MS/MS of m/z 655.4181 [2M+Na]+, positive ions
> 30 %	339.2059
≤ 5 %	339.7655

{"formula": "C19H28N2O2", "instrument": "Bruker timsTOF Pro 2", "collision_energy": "20 eV", "ccs": "280.2"}
